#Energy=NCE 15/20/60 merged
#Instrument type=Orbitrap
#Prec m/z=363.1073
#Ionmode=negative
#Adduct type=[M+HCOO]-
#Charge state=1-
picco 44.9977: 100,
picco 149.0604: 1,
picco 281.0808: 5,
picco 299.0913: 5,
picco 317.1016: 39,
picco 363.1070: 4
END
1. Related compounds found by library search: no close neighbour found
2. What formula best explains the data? C17H18O6
3. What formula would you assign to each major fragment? 317.1016 C17H17O6-, 299.0913 C17H15O5-, 281.0808 C17H13O4-
4. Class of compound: Organoheterocyclic compounds > Pyrans > Pyranones and derivatives
5. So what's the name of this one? Agarotetrol
6. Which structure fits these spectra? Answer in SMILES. c12c(oc(CCc3ccccc3)cc1=O)C(O)C(O)C(O)C2O
7. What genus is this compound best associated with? Aquilaria
